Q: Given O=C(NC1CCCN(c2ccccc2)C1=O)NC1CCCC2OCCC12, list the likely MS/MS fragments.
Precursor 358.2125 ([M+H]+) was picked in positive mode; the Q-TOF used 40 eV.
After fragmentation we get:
Dominant:
146.0971 [C10H12N+],173.1080 [C11H13N2+],191.1187 [C11H15N2O+]
Intermediate:
217.0979 [C12H13N2O2+]
Minor:
70.0662 [C4H8N+],174.0920 [C11H12NO+]
